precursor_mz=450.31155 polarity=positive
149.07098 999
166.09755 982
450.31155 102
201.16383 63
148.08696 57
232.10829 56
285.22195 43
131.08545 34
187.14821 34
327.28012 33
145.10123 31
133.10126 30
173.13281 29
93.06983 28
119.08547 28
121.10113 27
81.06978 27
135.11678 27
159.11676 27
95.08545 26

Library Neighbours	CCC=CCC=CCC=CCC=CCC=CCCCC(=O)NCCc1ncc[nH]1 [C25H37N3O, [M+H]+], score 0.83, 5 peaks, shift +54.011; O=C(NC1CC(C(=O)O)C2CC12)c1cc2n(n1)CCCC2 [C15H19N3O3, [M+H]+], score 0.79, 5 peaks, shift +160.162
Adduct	[M+H]+
Candidate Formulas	C28H39N3O2 (+0.1 ppm), C18H37F2N9O2 (+1.0 ppm), C25H43ClF3N (+1.5 ppm), C23H42F3N3S (-2.0 ppm), C26H44NO3P (-3.6 ppm); 21 CHNOPSFCl formulas within 5 ppm
Formula	C28H39N3O2
Fragments	285.22195 C20H29O+; 232.10829 C12H14N3O2+; 201.16383 C15H21+; 187.14821 C14H19+; 166.09755 C8H12N3O+; 149.07098 C8H9N2O+; 148.08696 C8H10N3+; 131.08545 C10H11+
Groups	amide; pyridine
Smiles	CCC=CCC=CCC=CCC=CCC=CCCCC(=O)NCCNC(=O)c1cccnc1
Name	Nicodicosapent
Instrument	Orbitrap ID-X
Collision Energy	20% (normalized)
